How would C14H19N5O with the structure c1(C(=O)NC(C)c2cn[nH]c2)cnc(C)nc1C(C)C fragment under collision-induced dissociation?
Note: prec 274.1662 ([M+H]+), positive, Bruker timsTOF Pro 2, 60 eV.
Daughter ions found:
BEGIN PEAKS
m/z = 65.0392 i = 9
m/z = 67.0549 i = 33
m/z = 68.0497 i = 14
m/z = 69.0454 i = 7 assignment = C3H5N2+
m/z = 70.0297 i = 4 assignment = C3H4NO+
m/z = 77.0392 i = 29
m/z = 78.0343 i = 7 assignment = C5H4N+
m/z = 79.0549 i = 10
m/z = 80.0501 i = 52 assignment = C5H6N+
m/z = 81.0577 i = 44
m/z = 93.0451 i = 4 assignment = C5H5N2+
m/z = 93.0578 i = 8
m/z = 94.0656 i = 70
m/z = 95.0609 i = 100 assignment = C5H7N2+
m/z = 96.0812 i = 24
m/z = 119.0605 i = 5 assignment = C7H7N2+
m/z = 120.0687 i = 4 assignment = C7H8N2+
m/z = 121.0765 i = 18 assignment = C7H9N2+
m/z = 122.0607 i = 21
m/z = 163.0877 i = 3 assignment = C9H11N2O+
END PEAKS
Collision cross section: 172.0
